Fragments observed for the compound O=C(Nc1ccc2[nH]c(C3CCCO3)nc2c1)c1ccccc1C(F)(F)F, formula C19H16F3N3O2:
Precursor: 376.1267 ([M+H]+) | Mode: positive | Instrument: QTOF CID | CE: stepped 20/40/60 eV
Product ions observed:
big peaks, >30%	376.128 [C19H17F3N3O2+]
mid-size peaks, 5-30%	358.117 [C19H15F3N3O+] / 346.116 [C18H15F3N3O+] / 306.089 / 173.021 [C8H4F3O+] / 169.077 [C11H9N2+] / 168.069 [C11H8N2+] / 145.026 [C7H4F3+]
